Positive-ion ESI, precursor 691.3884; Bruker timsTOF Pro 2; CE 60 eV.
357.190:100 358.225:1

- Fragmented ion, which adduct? [2M+Na]+
- What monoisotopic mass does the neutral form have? 334.2005
- Identify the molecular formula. C17H26N4O3
- For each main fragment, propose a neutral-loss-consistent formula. 357.190 C17H26N4NaO3+
